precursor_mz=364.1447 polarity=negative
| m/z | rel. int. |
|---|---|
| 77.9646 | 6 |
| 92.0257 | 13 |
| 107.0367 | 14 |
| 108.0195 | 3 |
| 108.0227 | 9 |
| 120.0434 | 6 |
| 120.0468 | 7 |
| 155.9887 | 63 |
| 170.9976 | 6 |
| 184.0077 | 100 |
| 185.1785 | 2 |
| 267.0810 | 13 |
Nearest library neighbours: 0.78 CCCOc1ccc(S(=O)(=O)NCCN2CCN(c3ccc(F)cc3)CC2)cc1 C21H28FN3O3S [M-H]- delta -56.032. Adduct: [M-H]-. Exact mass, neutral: 365.1522. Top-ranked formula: C16H23N5O3S. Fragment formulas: 267.0810 C12H15N2O3S-, 184.0077 C7H6NO3S-, 92.0257 C4H2N3-. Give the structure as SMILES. Cn1ncnc1COc1ccc(S(=O)(=O)NCC2CCCNC2)cc1. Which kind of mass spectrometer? Bruker timsTOF Pro 2. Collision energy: 40 eV. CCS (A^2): 193.3.
